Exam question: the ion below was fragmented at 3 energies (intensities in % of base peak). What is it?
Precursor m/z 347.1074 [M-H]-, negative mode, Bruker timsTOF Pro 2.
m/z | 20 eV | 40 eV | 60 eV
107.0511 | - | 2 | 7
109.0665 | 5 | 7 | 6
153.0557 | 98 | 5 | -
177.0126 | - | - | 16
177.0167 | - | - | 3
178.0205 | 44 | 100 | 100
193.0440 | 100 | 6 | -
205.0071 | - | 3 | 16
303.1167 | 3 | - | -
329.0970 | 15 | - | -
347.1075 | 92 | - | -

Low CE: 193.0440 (C9H9N2OS-) most intense. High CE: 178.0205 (C8H6N2OS-) most intense.
fragments: 329.0970 C17H17N2O3S-; 205.0071 C9H5N2O2S-; 193.0440 C9H9N2OS-; 178.0205 C8H6N2OS-; 177.0126 C8H5N2OS-; 153.0557 C8H9O3-
formula: C17H20N2O4S
smiles: COc1cc2nc(C)sc2cc1NC(=O)CC1(C(=O)O)CCCC1
name: 1-{[(5-methoxy-2-methyl-1,3-benzothiazol-6-yl)carbamoyl]methyl}cyclopentane-1-carboxylic acid
